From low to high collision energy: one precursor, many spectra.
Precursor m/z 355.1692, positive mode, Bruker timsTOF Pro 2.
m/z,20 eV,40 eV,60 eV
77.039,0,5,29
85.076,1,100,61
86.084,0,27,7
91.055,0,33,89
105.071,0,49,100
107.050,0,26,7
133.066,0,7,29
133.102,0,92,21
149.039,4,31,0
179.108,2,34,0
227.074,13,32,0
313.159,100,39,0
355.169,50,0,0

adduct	[M+H]+
formula	C17H26N2O4S
smiles	COc1ccc(C(C)(C)C)cc1S(=O)(=O)N1CCN(C(C)=O)CC1
